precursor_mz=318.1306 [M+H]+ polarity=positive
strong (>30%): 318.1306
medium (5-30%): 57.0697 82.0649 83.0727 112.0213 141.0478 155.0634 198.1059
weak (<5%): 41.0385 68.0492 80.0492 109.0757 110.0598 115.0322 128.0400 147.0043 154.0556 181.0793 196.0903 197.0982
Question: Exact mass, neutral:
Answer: 317.1232
Question: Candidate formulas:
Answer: C13H23N3O2S2 (+0.5 ppm), C12H23Cl2F2N3 (-1.2 ppm), C10H16FN7O4 (-4.6 ppm); 24 CHNOPSFCl formulas within 5 ppm
Question: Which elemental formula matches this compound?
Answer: C13H23N3O2S2
Question: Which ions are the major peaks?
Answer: 141.0478 C6H9N2S+; 112.0213 C5H6NS+; 82.0649 C5H8N+
Question: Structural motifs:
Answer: sulfonamide; piperidine
Question: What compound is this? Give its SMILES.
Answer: CCCCS(=O)(=O)N1CCC(c2nnc(CC)s2)CC1
Question: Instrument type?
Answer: Orbitrap ID-X
Question: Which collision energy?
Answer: stepped or merged NCE 20/45/60
